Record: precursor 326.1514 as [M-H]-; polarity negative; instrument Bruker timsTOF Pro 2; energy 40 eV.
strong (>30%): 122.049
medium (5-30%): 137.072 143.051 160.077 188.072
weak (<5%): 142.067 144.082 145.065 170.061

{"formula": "C18H21N3O3", "smiles": "COc1ccc(NC(=O)NC2c3ccccc3CCC2O)c(C)n1"}
